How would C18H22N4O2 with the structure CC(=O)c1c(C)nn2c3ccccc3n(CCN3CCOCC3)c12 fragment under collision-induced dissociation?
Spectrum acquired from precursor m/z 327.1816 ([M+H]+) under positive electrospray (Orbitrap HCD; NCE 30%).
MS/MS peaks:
**30-100%** 114.0913 [C6H12NO+] / 240.1129 [C14H14N3O+]
**5-30%** 285.1709 [C16H21N4O+] / 327.1814 [C18H23N4O2+]
**0-5%** 112.0756 [C6H10NO+] / 198.1025 [C12H12N3+] / 283.1552 [C16H19N4O+]
